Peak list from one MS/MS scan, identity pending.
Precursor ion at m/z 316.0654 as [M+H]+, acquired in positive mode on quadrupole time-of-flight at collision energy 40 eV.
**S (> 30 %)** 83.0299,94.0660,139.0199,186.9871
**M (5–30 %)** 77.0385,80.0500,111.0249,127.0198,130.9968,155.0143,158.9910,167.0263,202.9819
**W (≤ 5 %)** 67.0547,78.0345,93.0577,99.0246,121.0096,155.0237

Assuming [M+H]+, what neutral mass results? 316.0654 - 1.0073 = 315.0581 Da.
formula_candidates=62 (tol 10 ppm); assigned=C13H14FNO5S; error=+1.4 ppm; rdbe=7
Fragment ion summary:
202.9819 C7H4FO4S+, loss of C6H11NO
186.9871 C7H4FO3S+, loss of C6H11NO2
158.9910 C6H4FO2S+, loss of C7H11NO3
139.0199 C7H4FO2+, loss of C6H11NO3S
111.0249 C6H4FO+, loss of C7H11NO4S
80.0500 C5H6N+, loss of C8H9FO5S
77.0385 C6H5+, loss of C7H10FNO5S; phenyl
Parts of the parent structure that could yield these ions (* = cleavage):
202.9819 *S(=O)(=O)c1ccc(C(=O)O)cc1F
186.9871 *C(=O)c1ccc(S(*)(=O)=O)c(F)c1
158.9910 *c1ccc(S(*)(=O)=O)c(F)c1
139.0199 *c1ccc(C(=O)O)cc1F
The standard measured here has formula C13H14FNO5S and structure C1CC1C1(O)CN(S(=O)(=O)c2ccc(C(=O)O)cc2F)C1.
